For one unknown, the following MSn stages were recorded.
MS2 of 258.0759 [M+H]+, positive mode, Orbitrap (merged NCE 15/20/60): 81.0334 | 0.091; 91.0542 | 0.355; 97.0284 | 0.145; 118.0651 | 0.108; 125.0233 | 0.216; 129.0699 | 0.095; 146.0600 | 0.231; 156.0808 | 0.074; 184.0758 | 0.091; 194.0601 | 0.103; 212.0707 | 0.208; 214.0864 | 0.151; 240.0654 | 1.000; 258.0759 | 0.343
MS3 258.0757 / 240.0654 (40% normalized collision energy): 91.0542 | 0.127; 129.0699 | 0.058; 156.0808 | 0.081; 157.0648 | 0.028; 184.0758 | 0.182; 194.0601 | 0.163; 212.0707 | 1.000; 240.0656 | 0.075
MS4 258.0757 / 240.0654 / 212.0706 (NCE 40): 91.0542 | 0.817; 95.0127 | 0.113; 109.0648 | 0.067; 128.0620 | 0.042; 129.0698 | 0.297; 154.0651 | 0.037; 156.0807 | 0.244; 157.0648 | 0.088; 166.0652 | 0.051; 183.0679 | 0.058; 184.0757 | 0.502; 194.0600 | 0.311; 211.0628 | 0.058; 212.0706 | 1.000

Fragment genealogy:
C14H12NO4+, minus H2O gives C14H10NO3+, minus CO gives C13H10NO2+
Formula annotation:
C14H11NO4
Q: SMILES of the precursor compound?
O=C(O)c1occc1CN1C(=O)Cc2ccccc21
